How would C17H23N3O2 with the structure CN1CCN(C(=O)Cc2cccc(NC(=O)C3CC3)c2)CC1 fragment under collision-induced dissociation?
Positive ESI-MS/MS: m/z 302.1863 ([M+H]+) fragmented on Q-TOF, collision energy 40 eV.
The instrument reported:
<mass>91.054 99.092 101.108 106.066 118.065 129.070 132.045 132.081 146.060 146.097 156.081 159.069 174.092 259.145</mass>
<i>2 9 100 6 2 3 13 9 20 16 3 2 40 18</i>
<ann>"C7H7+" "C5H11N2+" "C5H13N2+" "C7H8N+" "C8H8N+" "" "C8H6NO+" "C9H10N+" "C9H8NO+" "C10H12N+" "C11H10N+" "C10H9NO+" "C11H12NO+" "C15H19N2O2+"</ann>
